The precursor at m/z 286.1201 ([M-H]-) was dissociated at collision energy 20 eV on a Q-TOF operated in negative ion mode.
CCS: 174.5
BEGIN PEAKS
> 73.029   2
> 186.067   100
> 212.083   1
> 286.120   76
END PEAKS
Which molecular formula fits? C15H17N3O3. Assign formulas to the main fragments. 186.067 C10H8N3O-. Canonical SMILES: CC(NC(=O)c1ccc(-n2cccn2)cc1)C(C)C(=O)O.
